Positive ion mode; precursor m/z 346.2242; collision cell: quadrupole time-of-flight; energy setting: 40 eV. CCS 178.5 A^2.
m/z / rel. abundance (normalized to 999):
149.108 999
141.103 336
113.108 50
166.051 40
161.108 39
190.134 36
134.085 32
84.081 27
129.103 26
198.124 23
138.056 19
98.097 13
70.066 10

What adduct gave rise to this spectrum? [M+H]+. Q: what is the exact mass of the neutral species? 345.2165. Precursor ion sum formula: C18H28N5O2+. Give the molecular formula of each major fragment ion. 190.134 C11H16N3+; 161.108 C10H13N2+; 149.108 C9H13N2+; 141.103 C7H13N2O+; 113.108 C6H13N2+. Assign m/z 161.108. C10H13N2+. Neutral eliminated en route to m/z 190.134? C7H12N2O2. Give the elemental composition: C18H27N5O2. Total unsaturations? 8. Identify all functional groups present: amide, lactam, tertiary amine, imidazole. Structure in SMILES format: Cn1c(C2CC2)nc2c1CCN(CC(=O)NC1CCCCNC1=O)C2. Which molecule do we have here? 2-{2-cyclopropyl-1-methyl-1H,4H,5H,6H,7H-imidazo[4,5-c]pyridin-5-yl}-N-(2-oxoazepan-3-yl)acetamide.
